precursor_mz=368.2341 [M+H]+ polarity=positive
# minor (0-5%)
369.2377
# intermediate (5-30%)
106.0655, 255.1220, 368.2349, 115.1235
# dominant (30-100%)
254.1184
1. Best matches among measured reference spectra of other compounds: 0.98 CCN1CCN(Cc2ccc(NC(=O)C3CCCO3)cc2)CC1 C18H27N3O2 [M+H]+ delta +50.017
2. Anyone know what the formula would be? C22H29N3O2
3. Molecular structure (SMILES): c1cc(NC(=O)CCOc2ccccc2)ccc1CN1CCN(CC)CC1
4. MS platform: Bruker timsTOF Pro 2
5. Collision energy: 20 eV
6. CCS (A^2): 204.4
